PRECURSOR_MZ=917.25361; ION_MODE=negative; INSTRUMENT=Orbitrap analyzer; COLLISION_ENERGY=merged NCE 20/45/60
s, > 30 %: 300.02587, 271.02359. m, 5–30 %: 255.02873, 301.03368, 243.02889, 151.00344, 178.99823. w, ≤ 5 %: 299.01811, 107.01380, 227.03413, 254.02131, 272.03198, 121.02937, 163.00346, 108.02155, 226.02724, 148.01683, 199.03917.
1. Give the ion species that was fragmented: [M-H]-
2. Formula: C39H50O25
3. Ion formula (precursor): C39H49O25-
4. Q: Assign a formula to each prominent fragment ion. 300.02587 C15H8O7-; 271.02359 C14H7O6-; 255.02873 C14H7O5-
5. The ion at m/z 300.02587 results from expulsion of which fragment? C24H41O18
6. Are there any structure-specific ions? 151.00344 = flavonoid A-ring RDA ion (1,3A-)
7. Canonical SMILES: CC1OC(OCC2OC(Oc3c(-c4ccc(O)c(O)c4)oc4cc(O)cc(O)c4c3=O)C(OC3OC(C)C(O)C(OC4OC(CO)C(O)C(O)C4O)C3O)C(O)C2O)C(O)C(O)C1O
8. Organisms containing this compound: Monteverdia aquifolia
